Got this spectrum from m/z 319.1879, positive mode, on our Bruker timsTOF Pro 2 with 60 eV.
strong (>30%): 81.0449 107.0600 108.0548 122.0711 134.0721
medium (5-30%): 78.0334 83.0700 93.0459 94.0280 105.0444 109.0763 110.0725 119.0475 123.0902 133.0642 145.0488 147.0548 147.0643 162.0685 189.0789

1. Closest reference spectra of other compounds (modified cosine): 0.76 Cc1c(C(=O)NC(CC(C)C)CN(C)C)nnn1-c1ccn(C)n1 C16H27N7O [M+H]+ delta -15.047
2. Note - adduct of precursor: [M+H]+
3. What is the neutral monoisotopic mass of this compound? 318.1804
4. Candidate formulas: C15H22N6O2 (+0.6 ppm), C12H26ClF3N4 (+2.6 ppm), C14H26F4O3 (-3.7 ppm); 24 CHNOPSFCl formulas within 10 ppm
5. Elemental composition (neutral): C15H22N6O2
6. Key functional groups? amide; morpholine; pyrazole
7. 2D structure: Cc1c(C(=O)N2CC(C)OCC2(C)C)nnn1-c1ccn(C)n1
